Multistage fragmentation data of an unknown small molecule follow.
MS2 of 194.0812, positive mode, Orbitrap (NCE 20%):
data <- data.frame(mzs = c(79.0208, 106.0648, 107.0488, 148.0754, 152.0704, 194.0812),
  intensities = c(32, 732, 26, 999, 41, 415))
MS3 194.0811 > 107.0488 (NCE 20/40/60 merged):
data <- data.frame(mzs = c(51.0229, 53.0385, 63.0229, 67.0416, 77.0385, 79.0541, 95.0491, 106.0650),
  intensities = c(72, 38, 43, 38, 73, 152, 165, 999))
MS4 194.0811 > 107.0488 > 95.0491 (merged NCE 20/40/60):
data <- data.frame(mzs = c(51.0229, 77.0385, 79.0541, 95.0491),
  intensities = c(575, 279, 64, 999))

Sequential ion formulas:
C10H12NO3+ -(C3H5NO2)-> C7H7O+ -(C)-> C6H7O+
ADDUCT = [M+H]+
FORMULA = C10H11NO3
SMILES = CC(=O)Nc1ccc(CC(=O)O)cc1
NAME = actarit
